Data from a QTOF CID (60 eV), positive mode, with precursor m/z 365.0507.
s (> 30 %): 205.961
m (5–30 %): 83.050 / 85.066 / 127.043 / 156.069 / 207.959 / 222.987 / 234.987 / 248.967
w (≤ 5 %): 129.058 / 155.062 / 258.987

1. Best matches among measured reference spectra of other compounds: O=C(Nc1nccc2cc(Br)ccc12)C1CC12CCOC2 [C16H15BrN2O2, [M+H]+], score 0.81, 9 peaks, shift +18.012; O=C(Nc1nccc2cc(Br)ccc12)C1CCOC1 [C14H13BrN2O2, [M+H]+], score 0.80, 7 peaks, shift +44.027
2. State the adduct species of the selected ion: [M+H]+
3. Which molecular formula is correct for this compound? C16H17BrN2O3
4. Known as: N-(6-bromoisoquinolin-1-yl)-2-methoxy-2-(oxolan-3-yl)acetamide
5. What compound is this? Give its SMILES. COC(C(=O)Nc1nccc2cc(Br)ccc12)C1CCOC1
